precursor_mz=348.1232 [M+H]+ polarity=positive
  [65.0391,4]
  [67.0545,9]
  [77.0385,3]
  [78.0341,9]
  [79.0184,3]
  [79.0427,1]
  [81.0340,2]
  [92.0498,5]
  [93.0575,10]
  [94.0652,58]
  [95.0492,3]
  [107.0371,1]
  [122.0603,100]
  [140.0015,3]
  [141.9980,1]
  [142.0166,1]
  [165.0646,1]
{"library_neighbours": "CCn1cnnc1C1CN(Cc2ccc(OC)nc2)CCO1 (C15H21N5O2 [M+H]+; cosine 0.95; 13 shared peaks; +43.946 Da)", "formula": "C16H18ClN5O2", "groups": "amide; methoxy; pyridine; pyrrolidine; pyrimidine; aryl chloride", "smiles": "COc1ccc(CNC(=O)c2nc(N3CCCC3)ncc2Cl)cn1", "instrument": "Bruker timsTOF Pro 2", "collision_energy": "60 eV", "ccs": "186.5"}
